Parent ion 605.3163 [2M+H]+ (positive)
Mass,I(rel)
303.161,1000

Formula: C16H19FN4O
Fragments: 303.161 C16H20FN4O+
Instrument: Bruker timsTOF Pro 2
Collision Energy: 20 eV
Ccs: 242.4
